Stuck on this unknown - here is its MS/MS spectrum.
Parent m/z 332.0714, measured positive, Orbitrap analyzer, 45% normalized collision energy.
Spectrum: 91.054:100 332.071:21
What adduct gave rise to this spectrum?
[M+Na]+
Neutral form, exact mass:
309.0813
Parent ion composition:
C15H13F2NNaO4+
Predicted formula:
C15H13F2NO4
Calculate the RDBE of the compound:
9
Which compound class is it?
Quinolones and derivatives
functional_groups:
ester, benzene ring, pyridine, aryl fluoride
What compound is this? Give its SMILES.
CCOC(=O)c1cn2c3c(c(F)c(F)cc3c1=O)OCC2C
